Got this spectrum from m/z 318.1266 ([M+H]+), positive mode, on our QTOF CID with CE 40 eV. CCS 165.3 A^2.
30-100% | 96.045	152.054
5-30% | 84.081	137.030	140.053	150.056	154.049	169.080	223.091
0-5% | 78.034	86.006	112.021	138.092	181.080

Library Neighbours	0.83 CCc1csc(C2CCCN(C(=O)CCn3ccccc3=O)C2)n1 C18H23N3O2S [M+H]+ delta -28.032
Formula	C16H19N3O2S
Fragments	223.091 C11H15N2OS+; 169.080 C8H13N2S+; 152.054 C8H10NS+; 150.056 C8H8NO2+; 96.045 C5H6NO+
Smiles	O=C(CCn1ccccc1=O)N1CCCC(c2nccs2)C1
